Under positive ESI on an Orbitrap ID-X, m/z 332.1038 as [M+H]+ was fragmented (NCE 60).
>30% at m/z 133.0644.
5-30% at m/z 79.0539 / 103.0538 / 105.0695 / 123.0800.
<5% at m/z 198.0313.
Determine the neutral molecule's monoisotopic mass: 331.0975. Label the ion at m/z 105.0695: C8H9+. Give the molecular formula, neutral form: C18H18ClNO3. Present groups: amide; benzene ring; aryl chloride. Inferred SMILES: CCc1ccc(C(=O)Nc2cc3c(cc2Cl)OCCCO3)cc1. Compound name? N-(8-chloro-3,4-dihydro-2H-1,5-benzodioxepin-7-yl)-4-ethylbenzamide.
